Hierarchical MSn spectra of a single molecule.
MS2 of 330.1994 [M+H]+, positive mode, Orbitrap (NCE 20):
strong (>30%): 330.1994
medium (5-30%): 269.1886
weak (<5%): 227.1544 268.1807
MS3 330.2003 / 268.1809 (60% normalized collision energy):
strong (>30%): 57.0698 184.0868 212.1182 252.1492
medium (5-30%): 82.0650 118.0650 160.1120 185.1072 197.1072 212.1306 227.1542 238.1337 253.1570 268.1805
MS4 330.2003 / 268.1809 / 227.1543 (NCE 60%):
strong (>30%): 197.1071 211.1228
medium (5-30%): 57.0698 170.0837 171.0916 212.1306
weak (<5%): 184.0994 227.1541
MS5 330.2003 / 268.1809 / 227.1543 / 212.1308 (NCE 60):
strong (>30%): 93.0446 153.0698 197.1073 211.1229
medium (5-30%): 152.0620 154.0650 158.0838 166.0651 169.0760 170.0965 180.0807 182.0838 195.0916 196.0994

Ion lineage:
C19H28N3S+, minus C2H6S gives C17H22N3+, minus C2H3N gives C15H19N2+, minus CH3 gives C14H16N2+
Q: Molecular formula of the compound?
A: C19H27N3S
Q: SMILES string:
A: c1(C2=NC3(CCNCC3)N=C2SCC)ccc(C(C)(C)C)cc1
